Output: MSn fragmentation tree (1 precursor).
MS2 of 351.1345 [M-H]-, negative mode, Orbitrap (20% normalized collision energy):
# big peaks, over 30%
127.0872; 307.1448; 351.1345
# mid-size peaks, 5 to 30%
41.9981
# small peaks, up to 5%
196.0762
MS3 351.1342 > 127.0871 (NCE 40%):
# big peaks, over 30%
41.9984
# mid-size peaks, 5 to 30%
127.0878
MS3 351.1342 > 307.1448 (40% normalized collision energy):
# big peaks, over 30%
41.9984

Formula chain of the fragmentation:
C20H19N2O4- -(C14H8O3)-> C6H11N2O-
C20H19N2O4- -(CO2)-> C19H19N2O2-
Based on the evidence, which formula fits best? C20H20N2O4. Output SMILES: NC(=O)C1CCN(C(=O)c2ccccc2-c2ccccc2C(=O)O)CC1.
